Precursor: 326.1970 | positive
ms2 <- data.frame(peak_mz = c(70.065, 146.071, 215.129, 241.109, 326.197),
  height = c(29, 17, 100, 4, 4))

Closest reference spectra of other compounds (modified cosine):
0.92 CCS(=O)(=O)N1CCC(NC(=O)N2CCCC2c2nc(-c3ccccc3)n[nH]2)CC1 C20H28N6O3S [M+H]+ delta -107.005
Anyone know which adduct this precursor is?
[M+H]+
Candidate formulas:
C18H31NS2 (-0.2 ppm), C14H28FNO6 (-1.1 ppm), C18H23N5O (-1.7 ppm), C10H25ClFN9 (-2.5 ppm), C15H29F2NO2S (+3.1 ppm); 9 CHNOPSFCl formulas within 5 ppm
Best-fit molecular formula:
C18H23N5O
Structure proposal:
O=C(NC1CCCC1)N1CCCC1c1nc(-c2ccccc2)n[nH]1
Which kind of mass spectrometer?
Orbitrap ID-X
Collision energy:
20% (normalized)
